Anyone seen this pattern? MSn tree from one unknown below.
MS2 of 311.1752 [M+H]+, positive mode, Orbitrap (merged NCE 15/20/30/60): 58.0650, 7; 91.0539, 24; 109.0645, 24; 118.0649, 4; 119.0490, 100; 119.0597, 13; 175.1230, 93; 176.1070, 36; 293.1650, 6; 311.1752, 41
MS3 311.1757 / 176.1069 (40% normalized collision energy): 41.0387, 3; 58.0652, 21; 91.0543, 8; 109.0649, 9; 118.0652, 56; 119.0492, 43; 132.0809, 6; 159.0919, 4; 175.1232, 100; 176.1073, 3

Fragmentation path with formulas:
C19H23N2O2+, minus C8H9NO gives C11H14NO+
formula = C19H22N2O2
smiles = Cc1cccc(C(=O)NCC(C)NC(=O)c2cccc(C)c2)c1
